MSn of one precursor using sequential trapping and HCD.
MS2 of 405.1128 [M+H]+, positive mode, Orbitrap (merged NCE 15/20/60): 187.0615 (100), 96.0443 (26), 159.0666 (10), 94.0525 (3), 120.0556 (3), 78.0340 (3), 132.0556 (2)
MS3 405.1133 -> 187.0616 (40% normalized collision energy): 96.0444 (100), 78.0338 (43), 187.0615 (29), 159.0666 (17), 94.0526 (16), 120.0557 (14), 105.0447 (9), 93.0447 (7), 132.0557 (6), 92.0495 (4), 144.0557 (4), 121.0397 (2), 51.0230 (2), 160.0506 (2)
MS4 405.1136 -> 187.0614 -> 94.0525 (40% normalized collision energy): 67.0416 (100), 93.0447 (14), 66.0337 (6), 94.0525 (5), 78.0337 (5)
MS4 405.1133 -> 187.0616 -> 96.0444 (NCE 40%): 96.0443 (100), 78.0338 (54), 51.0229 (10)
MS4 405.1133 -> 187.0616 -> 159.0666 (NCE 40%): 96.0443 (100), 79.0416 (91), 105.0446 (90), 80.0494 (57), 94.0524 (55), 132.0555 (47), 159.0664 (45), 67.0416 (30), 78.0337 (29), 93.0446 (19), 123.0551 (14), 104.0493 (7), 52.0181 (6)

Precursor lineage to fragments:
C20H17N6O2S+ -(C11H10N2OS)-> C9H7N4O+ -(CO)-> C8H7N4+
FORMULA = C20H16N6O2S
SMILES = Nc1c(C(=O)Nc2cccc(NC(=O)c3cccs3)c2)cnn1-c1ccccn1
